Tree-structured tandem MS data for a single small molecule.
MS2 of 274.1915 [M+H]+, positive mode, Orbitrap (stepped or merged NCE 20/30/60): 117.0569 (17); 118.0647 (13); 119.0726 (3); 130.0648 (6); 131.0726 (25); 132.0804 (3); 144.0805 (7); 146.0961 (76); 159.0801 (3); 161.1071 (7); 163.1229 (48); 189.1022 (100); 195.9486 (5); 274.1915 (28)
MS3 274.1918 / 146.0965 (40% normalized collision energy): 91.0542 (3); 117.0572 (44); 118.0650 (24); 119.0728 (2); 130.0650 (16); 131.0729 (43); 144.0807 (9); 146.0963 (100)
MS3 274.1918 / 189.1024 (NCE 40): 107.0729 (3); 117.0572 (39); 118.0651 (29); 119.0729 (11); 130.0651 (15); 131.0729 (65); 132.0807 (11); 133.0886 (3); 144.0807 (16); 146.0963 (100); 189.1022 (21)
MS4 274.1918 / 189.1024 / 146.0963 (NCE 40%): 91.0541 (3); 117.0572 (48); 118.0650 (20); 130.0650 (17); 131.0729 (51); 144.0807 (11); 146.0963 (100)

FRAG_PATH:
C16H24N3O+, minus C6H12N2O gives C10H12N+
C16H24N3O+, minus C5H11N gives C11H13N2O+, minus CHNO gives C10H12N+
{"formula": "C16H23N3O", "smiles": "O=C(NC1CCCC1)N1CCC(c2ccccn2)CC1"}
